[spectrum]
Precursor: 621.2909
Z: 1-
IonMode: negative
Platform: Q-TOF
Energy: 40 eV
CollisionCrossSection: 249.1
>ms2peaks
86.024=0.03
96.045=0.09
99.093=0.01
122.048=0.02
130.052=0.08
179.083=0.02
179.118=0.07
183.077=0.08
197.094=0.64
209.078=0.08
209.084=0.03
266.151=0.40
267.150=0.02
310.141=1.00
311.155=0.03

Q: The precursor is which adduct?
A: [2M-H]-
Q: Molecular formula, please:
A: C14H21N3O5
Q: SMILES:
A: CC(C)(C)c1noc(CCC(=O)N2CCOCC2C(=O)O)n1
